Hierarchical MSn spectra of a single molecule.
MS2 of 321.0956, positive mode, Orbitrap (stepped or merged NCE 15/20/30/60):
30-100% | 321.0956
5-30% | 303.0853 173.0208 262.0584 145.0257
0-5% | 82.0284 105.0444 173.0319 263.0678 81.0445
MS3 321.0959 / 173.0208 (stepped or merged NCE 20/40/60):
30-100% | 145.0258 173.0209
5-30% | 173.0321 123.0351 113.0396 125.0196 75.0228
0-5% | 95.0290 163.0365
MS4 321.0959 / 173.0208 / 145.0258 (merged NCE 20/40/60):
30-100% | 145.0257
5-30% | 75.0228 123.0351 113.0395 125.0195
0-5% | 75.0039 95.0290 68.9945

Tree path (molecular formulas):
C15H12F3N4O+, minus C7H8N4 gives C8H4F3O+, minus CO gives C7H4F3+
{"adduct": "[M+H]+", "formula": "C15H11F3N4O", "smiles": "Cc1nc2c(NC(=O)c3cccc(C(F)(F)F)c3)cccn2n1", "name": "N-{2-METHYL-[1,2,4]TRIAZOLO[1,5-A]PYRIDIN-8-YL}-3-(TRIFLUOROMETHYL)BENZAMIDE"}
